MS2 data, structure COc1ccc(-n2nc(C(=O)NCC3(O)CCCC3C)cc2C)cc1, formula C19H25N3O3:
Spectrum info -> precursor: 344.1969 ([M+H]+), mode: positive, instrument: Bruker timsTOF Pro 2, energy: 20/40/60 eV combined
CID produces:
| m/z | 相対強度 % | 帰属 |
| :--- | :--- | :--- |
| 95.086 | 7 | C7H11+ |
| 119.049 | 3 | C8H7O+ |
| 144.068 | 6 | C9H8N2+ |
| 146.060 | 13 |  |
| 146.084 | 8 | C9H10N2+ |
| 172.064 | 18 | C10H8N2O+ |
| 174.079 | 6 | C10H10N2O+ |
| 184.063 | 5 | C11H8N2O+ |
| 187.087 | 25 | C11H11N2O+ |
| 189.103 | 11 | C11H13N2O+ |
| 200.059 | 6 | C11H8N2O2+ |
| 215.082 | 39 | C12H11N2O2+ |
| 232.108 | 5 | C12H14N3O2+ |
| 244.108 | 3 | C13H14N3O2+ |
| 326.187 | 9 | C19H24N3O2+ |
| 344.198 | 100 | C19H26N3O3+ |
